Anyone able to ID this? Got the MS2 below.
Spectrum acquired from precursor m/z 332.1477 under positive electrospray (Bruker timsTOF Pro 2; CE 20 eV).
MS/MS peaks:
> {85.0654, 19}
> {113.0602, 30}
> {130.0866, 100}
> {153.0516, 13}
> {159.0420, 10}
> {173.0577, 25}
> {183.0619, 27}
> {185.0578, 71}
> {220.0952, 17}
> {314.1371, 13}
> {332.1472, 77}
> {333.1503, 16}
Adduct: [M+H]+
Formula: C16H20F3NO3
Groups: amide; alcohol; benzene ring; trifluoromethyl
Smiles: O=C(NC(CCO)c1cccc(C(F)(F)F)c1)C1CCOCC1
